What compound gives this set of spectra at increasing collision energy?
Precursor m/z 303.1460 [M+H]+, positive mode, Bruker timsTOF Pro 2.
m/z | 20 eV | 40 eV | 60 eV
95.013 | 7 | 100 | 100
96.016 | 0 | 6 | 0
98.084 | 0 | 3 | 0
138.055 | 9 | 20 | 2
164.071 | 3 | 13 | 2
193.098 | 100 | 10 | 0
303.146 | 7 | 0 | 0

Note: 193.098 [C10H13N2O2+] is the top peak at low CE, replaced by 95.013 [C5H3O2+] once the energy is high.
Question: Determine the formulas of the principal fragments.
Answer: 193.098 C10H13N2O2+; 164.071 C9H10NO2+; 138.055 C7H8NO2+; 95.013 C5H3O2+
Question: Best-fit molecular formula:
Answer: C15H18N4O3
Question: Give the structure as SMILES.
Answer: O=C(c1ccoc1)N1CCN(Cc2noc(C3CC3)n2)CC1
Question: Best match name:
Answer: 1-[(5-cyclopropyl-1,2,4-oxadiazol-3-yl)methyl]-4-(furan-3-carbonyl)piperazine
